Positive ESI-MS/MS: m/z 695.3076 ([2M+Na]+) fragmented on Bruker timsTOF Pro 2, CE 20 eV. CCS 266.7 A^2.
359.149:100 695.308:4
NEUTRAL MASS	336.1586
FORMULA	C19H20N4O2
FRAGMENTS	359.149 C19H20N4NaO2+
RDBE	12
